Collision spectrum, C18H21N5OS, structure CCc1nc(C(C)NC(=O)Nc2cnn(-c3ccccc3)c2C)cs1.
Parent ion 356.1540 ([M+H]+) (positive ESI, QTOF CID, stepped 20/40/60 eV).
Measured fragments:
+++ (30-100%) at m/z 140.0535 [C7H10NS+].
++ (5-30%) at m/z 157.0792 [C7H13N2S+], 200.0825 [C11H10N3O+], 85.0114, 125.0300 [C6H7NS+], 217.1091 [C11H13N4O+].
+ (0-5%) at m/z 174.1033 [C10H12N3+], 356.1546 [C18H22N5OS+].
